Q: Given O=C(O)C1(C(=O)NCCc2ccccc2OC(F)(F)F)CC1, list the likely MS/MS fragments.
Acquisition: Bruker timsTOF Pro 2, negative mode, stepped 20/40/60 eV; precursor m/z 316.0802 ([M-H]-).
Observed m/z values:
large (> 30 %):
84.046, 84.991, 316.081
medium (5–30 %):
175.038
Collision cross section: 170.4
